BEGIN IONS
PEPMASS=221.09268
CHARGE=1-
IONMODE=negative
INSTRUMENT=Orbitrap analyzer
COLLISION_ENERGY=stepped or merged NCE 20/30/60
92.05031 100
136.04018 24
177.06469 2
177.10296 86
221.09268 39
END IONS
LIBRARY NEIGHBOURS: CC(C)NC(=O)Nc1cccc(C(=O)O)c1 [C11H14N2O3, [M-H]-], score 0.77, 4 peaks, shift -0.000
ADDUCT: [M-H]-
NEUTRAL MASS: 222.1004
CANDIDATE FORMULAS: C9H16F2N2S (-1.2 ppm), C6H15ClN6O (+1.7 ppm), C11H14N2O3 (-2.2 ppm)
FORMULA: C11H14N2O3
FRAGMENTS: 177.10296 C10H13N2O-; 136.04018 C7H6NO2-; 92.05031 C6H6N-
GROUPS: carboxylic acid, urea, benzene ring
SMILES: CC(C)NC(=O)Nc1ccc(C(=O)O)cc1
